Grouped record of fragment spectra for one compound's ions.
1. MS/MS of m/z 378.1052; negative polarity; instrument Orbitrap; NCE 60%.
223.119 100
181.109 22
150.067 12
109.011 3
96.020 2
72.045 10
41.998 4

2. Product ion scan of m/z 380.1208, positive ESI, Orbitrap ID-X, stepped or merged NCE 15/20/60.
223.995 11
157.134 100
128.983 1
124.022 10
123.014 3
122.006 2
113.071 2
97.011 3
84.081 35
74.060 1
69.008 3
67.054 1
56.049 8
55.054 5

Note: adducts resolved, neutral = 379.1125 from 378.1052 as [M-H]-; 379.1135 from 380.1208 as [M+H]+.
1. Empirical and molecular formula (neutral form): C16H21N5O2S2
2. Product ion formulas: from the [M-H]- precursor, 150.067 C7H8N3O-; 72.045 C3H6NO-; 41.998 CNO-
3. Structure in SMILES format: C(=O)(Nc1nc(-c2sccc2C)ns1)N1CCC(N(C)C(C)=O)CC1
